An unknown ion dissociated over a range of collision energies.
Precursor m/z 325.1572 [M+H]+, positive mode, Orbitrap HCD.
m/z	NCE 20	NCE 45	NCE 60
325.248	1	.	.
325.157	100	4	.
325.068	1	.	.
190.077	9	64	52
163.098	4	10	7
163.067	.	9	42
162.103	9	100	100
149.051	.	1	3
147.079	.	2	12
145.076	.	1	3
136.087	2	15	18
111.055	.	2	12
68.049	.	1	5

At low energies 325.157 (C17H18FN6+) dominates the spectrum; 162.103 (C9H12N3+) does so at high energies.
Label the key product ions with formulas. 190.077 C10H9FN3+, 163.098 C8H11N4+, 162.103 C9H12N3+, 136.087 C7H10N3+
What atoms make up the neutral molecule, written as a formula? C17H17FN6
Propose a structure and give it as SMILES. c1nc(N2CCN(c3nccc(C)n3)CC2)c2ccc(F)cc2n1
Molecule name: 7-fluoro-4-[4-(4-methylpyrimidin-2-yl)piperazin-1-yl]quinazoline
